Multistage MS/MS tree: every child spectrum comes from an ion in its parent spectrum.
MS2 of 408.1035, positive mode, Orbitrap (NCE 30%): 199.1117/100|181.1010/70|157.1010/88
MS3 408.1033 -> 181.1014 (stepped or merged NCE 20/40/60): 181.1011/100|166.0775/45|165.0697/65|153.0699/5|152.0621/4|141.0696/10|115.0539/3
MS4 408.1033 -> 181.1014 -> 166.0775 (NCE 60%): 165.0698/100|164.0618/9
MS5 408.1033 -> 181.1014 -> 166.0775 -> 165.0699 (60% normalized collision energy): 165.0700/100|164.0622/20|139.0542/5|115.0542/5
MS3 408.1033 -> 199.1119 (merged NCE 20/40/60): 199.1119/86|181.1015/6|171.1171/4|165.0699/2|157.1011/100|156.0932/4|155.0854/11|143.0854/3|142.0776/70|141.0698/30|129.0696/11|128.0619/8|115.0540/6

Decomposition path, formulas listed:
C20H23ClNO4S+ -(C6H10ClNO4S)-> C14H13+ -(CH3)-> C13H10+ -(H)-> C13H9+
C20H23ClNO4S+ -(C6H8ClNO3S)-> C14H15O+
- Precursor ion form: [M+H]+
- Anyone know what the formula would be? C20H22ClNO4S
- Which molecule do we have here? terutroban
- SMILES: Cc1ccc2c(c1CCC(=O)O)CCC(NS(=O)(=O)c1ccc(Cl)cc1)C2
